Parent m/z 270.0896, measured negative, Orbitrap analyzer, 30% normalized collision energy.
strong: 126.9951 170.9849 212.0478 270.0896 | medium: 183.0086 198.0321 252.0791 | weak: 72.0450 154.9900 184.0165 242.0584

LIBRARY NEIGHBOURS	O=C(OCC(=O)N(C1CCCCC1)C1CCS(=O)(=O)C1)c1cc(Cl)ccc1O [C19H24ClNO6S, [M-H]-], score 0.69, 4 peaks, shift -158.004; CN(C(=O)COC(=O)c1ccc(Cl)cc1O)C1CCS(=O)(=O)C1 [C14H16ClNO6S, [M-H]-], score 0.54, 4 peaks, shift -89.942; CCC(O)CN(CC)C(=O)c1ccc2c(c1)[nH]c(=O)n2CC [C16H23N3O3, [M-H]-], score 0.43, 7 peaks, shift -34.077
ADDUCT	[M-H]-
CANDIDATE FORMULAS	C8H19Cl2N5O (+0.8 ppm), C9H16F3N3OS (+1.0 ppm), C13H18ClNO3 (-2.4 ppm); 12 CHNOPSFCl formulas within 5 ppm
FORMULA	C13H18ClNO3
SMILES	CCN(CC(C)(C)O)C(=O)c1cc(Cl)ccc1O
